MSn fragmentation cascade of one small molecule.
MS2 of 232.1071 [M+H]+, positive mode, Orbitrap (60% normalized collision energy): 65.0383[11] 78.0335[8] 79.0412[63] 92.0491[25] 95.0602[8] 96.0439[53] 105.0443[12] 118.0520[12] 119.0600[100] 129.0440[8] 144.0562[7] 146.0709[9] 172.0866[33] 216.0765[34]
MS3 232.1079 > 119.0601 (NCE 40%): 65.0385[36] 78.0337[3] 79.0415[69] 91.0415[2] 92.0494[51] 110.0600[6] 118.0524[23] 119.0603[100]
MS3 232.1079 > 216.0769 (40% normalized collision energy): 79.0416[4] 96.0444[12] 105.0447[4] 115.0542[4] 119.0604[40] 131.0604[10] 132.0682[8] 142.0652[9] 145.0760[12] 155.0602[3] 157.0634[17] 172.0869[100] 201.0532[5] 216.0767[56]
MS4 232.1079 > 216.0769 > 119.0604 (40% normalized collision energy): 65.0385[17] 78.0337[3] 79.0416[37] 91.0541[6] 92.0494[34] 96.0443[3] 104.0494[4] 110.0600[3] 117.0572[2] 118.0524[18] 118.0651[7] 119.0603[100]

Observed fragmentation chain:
C12H14N3O2+ -(C5H7NO2)-> C7H7N2+
C12H14N3O2+ -(CH4)-> C11H10N3O2+ -(C4H3NO2)-> C7H7N2+
- Give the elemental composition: C12H13N3O2
- In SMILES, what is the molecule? CC(C)c1cc(C(=O)O)nn1-c1ccncc1
